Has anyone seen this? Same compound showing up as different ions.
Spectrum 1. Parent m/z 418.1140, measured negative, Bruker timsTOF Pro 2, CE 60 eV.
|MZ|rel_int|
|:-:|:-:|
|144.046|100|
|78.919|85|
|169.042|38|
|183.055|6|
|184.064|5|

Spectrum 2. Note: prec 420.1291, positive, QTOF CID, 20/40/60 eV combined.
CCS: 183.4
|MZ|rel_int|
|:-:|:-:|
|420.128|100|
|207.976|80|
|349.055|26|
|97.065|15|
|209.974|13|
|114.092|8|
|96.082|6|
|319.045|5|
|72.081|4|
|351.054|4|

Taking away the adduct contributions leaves 419.1213 from 418.1140 as [M-H]-, 419.1218 from 420.1291 as [M+H]+.
Question: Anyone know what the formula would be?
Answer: C20H26BrN3O2
Question: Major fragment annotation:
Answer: from the [M-H]- precursor, 184.064 C11H8N2O-, 169.042 C10H5N2O-, 78.919 Br-
Question: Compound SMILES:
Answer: O=C(Cc1c[nH]c2cccc(Br)c12)NCC1(N2CCCC2)CCOCC1
